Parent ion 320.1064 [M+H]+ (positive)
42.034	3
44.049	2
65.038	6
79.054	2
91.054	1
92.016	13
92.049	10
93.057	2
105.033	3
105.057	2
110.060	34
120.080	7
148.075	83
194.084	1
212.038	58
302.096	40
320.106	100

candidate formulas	C15H17N3O3S (+0.2 ppm), C15H15ClFN5 (-2.8 ppm), C12H24ClF2NS2 (-4.9 ppm); 31 CHNOPSFCl formulas within 5 ppm
formula	C15H17N3O3S
precursor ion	C15H18N3O3S+
fragments	302.096 C15H16N3O2S+, 212.038 C9H10NO3S+, 92.049 C6H6N+, 92.016 C2H6NOS+
diagnostic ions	105.033 = benzoyl
smiles	CN(C)S(=O)(=O)c1ccc(C(=O)NCc2ccccn2)cc1
instrument	Orbitrap ID-X
collision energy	stepped or merged NCE 20/30/60
